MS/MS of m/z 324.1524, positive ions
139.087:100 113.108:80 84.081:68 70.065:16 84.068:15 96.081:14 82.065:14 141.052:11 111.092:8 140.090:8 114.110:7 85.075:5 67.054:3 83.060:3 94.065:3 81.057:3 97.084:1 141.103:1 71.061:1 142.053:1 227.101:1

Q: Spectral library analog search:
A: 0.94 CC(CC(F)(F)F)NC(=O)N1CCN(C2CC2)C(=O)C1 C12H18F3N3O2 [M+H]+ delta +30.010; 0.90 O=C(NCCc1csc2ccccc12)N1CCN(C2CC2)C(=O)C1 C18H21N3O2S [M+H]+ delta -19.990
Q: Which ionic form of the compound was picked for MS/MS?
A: [M+H]+
Q: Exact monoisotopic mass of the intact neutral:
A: 323.1445
Q: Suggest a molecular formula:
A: C16H19F2N3O2
Q: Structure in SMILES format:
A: O=C(NCCc1cccc(F)c1F)N1CCN(C2CC2)C(=O)C1
Q: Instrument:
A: Bruker timsTOF Pro 2
Q: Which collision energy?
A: 40 eV
Q: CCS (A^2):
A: 166.1
